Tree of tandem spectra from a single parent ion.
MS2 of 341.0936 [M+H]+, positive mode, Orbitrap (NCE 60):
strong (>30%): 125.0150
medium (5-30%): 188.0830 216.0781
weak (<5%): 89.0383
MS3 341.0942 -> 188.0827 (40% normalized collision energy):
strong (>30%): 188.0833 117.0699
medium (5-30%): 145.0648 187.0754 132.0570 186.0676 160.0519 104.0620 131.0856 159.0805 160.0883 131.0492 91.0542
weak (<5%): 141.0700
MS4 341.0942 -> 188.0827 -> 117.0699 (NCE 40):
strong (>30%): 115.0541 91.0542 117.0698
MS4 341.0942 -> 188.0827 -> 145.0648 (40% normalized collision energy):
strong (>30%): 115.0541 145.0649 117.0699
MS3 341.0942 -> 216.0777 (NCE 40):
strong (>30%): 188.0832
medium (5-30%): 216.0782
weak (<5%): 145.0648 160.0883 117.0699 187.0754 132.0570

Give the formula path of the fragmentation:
C20H18ClO3+ -(C8H6ClO)-> C12H12O2+ -(C2H3O)-> C10H9O+
C20H18ClO3+ -(C7H6Cl)-> C13H12O3+
{"formula": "C20H17ClO3", "name": "3-[(2-chlorobenzyl)oxy]-7,8,9,10-tetrahydro-6H-benzo[c]chromen-6-one", "smiles": "o1c(=O)c2c(c3ccc(OCc4ccccc4Cl)cc13)CCCC2"}
